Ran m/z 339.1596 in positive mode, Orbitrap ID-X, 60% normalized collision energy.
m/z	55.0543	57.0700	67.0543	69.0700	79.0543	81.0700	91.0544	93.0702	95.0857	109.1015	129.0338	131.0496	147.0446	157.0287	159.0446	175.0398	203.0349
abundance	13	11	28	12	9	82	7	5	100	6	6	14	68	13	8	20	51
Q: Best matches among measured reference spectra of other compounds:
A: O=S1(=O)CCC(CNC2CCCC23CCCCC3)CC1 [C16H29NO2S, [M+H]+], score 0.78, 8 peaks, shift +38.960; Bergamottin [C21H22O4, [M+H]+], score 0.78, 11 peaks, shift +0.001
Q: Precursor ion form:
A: [M+H]+
Q: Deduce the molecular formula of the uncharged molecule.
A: C21H22O4
Q: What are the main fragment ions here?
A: 203.0349 C11H7O4+; 175.0398 C10H7O3+; 81.0700 C6H9+; 67.0543 C5H7+; 55.0543 C4H7+
Q: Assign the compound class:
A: Lipids and lipid-like molecules / Prenol lipids
Q: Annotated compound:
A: 8-geranyloxypsoralen
Q: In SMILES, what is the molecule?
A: CC(C)=CCCC(C)=CCOc1c2occc2cc2ccc(=O)oc12
Q: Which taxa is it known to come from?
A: Glehnia littoralis, Tetradium daniellii, Angelica dahurica, among others
